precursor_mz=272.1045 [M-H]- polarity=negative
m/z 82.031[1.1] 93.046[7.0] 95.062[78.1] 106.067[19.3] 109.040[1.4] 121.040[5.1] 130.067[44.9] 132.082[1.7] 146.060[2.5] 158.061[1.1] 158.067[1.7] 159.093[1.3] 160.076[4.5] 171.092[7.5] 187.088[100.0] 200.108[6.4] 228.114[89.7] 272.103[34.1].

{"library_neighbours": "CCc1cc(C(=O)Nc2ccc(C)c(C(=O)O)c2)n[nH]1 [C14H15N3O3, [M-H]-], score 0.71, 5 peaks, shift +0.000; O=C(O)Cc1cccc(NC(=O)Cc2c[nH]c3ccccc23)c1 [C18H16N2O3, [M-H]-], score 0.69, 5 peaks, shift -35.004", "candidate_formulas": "C14H15N3O3 (+1.6 ppm), C11H16FN3O4 (-2.6 ppm), C8H20ClN3O5 (+9.6 ppm); 25 CHNOPSFCl formulas within 10 ppm", "formula": "C14H15N3O3", "fragments": "228.114 C13H14N3O-; 121.040 C6H5N2O-; 106.067 C7H8N-; 95.062 C5H7N2-; 93.046 C5H5N2-", "neutral_losses": "CO2 (carbon dioxide) to 228.114", "smiles": "Cc1nn(C)cc1C(=O)Nc1ccc(C)c(C(=O)O)c1", "instrument": "Bruker timsTOF Pro 2", "collision_energy": "20 eV", "ccs": "165.7"}
